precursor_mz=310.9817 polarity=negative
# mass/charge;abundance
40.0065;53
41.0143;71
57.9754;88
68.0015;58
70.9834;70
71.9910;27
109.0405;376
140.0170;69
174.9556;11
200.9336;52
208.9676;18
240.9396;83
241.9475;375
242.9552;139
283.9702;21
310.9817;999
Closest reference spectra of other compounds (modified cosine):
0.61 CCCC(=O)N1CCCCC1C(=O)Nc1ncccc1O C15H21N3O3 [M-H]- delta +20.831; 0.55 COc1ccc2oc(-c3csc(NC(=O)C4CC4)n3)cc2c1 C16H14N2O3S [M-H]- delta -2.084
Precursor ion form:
[M-H]-
MolecularFormula:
C13H10Cl2N2OS
Annotated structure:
O=C(Nc1nc(-c2ccc(Cl)c(Cl)c2)cs1)C1CC1
Which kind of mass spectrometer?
Orbitrap ID-X, MSn scans merged into one pseudo-MS2
CE:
merged NCE 20/40/45/60
